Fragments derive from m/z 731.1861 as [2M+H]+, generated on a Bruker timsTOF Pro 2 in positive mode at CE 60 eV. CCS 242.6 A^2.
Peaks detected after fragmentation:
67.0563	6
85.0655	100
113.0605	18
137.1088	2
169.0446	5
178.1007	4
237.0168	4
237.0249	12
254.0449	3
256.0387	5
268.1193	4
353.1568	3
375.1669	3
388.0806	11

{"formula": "C15H18F3NO4S", "fragments": "113.0605 C6H9O2+, 85.0655 C5H9O+", "smiles": "CS(=O)(=O)c1cc(CNC(=O)C2CCOCC2)cc(C(F)(F)F)c1"}
